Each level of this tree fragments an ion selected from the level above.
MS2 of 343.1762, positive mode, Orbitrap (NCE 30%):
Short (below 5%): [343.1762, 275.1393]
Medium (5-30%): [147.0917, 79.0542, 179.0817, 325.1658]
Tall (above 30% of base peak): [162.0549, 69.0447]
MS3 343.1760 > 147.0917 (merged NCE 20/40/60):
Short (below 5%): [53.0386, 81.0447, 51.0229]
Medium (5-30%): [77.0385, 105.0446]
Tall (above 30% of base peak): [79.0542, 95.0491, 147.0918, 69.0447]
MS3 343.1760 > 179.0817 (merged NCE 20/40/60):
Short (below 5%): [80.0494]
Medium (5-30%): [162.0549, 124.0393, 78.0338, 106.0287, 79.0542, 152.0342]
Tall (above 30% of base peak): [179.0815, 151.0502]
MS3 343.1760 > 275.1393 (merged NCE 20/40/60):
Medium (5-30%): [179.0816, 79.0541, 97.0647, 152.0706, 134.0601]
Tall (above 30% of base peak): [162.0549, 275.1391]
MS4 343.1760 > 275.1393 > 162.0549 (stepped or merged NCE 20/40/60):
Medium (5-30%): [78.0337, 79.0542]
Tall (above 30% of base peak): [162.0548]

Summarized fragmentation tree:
C18H23N4O3+ -(C9H12N2O3)-> C9H11N2+
C18H23N4O3+ -(C9H12N2O)-> C9H11N2O2+
C18H23N4O3+ -(C3H4N2)-> C15H19N2O3+ -(C6H11NO)-> C9H8NO2+
Question: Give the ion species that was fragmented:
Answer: [M+H]+
Question: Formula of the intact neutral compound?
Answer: C18H22N4O3
Question: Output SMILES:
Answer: O=C(NC1CC(Cn2cccn2)CC1O)c1cnc2c(c1)CCCO2
